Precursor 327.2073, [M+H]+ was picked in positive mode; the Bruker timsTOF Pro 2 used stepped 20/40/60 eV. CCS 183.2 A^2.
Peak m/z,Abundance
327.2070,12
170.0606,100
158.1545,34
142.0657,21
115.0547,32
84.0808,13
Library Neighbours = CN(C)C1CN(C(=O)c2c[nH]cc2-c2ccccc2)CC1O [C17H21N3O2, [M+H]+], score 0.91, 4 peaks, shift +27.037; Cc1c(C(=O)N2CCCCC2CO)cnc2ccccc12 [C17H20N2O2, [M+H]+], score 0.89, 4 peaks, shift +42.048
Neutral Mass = 326.1994
Candidate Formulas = C15H29F3N2S (-1.0 ppm), C20H26N2O2 (+1.8 ppm), C10H24F2N8O2 (+3.1 ppm); 26 CHNOPSFCl formulas within 10 ppm
Formula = C20H26N2O2
Fragments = 170.0606 C11H8NO+; 158.1545 C9H20NO+; 142.0657 C10H8N+
Groups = amide; benzene ring; piperidine
Name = 4-(2-methylpropoxy)-1-(4-phenyl-1H-pyrrole-3-carbonyl)piperidine
Smiles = CC(C)COC1CCN(C(=O)c2c[nH]cc2-c2ccccc2)CC1
